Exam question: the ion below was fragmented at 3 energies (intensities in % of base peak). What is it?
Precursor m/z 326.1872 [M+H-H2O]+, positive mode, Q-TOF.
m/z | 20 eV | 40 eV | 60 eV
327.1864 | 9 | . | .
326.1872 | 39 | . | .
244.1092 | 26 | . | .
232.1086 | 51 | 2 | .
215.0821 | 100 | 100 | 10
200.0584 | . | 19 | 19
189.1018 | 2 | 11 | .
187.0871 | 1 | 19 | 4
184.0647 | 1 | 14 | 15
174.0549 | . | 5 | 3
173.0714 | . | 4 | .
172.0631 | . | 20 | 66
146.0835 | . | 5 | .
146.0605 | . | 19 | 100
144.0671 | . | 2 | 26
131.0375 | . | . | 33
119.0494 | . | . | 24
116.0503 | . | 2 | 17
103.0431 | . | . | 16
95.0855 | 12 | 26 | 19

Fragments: 244.1092 C13H14N3O2+; 232.1086 C12H14N3O2+; 215.0821 C12H11N2O2+; 200.0584 C11H8N2O2+; 189.1018 C11H13N2O+; 187.0871 C11H11N2O+; 184.0647 C11H8N2O+; 172.0631 C10H8N2O+
Formula: C19H25N3O3
Smiles: COc1ccc(-n2nc(C(=O)NCC3(O)CCCC3C)cc2C)cc1
